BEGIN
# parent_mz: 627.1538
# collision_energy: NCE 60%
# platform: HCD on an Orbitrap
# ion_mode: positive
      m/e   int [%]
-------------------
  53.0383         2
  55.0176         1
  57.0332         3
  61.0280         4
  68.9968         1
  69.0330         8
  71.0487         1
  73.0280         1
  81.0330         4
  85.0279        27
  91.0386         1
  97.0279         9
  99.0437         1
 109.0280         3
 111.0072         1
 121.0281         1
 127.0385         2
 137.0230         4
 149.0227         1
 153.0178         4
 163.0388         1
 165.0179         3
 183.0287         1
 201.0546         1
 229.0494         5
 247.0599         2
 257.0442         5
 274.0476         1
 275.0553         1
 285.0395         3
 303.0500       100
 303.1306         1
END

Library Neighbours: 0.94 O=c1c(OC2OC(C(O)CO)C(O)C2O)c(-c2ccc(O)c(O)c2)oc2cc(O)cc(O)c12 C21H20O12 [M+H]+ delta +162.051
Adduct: [M+H]+
Formula: C27H30O17
Fragments: 303.0500 C15H11O7+, 257.0442 C14H9O5+, 153.0178 C7H5O4+, 97.0279 C5H5O2+, 85.0279 C4H5O2+, 81.0330 C5H5O+, 69.0330 C4H5O+, 61.0280 C2H5O2+
Np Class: Shikimates and Phenylpropanoids / Flavonoids
Smiles: O=c1c(OC2OC(COC3OC(CO)C(O)C(O)C3O)C(O)C(O)C2O)c(-c2ccc(O)c(O)c2)oc2cc(O)cc(O)c12
Name: Quercetin 3-gentiobioside
Reported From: Vicia faba, Vachellia tortilis, Arnica viscosa, Arnica venosa and 18 more
